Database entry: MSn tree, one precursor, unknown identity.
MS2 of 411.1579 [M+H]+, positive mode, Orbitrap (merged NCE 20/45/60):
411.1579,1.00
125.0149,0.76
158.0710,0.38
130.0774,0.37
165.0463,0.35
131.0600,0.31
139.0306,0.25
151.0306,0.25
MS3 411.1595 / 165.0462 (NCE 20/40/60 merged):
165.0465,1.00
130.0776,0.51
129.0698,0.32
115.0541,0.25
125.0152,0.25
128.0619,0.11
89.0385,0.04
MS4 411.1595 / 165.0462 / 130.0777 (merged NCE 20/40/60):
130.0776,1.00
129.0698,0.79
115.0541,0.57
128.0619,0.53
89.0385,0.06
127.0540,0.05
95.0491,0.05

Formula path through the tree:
C22H24ClN4O2+, minus C12H14N4O2 gives C10H10Cl+, minus Cl gives C10H10+
{"formula": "C22H23ClN4O2", "smiles": "Cc1nccn1-c1ncccc1CNC(=O)C1(c2ccccc2Cl)CCOCC1"}
